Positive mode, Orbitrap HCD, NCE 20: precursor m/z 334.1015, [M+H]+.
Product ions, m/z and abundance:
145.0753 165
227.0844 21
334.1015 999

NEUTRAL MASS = 333.0947
PRECURSOR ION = C16H17FN3O2S+
FRAGMENTS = 145.0753 C9H9N2+
FORMULA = C16H16FN3O2S
SMILES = Cc1cc(S(=O)(=O)N2C3CCC2c2cncnc2C3)ccc1F
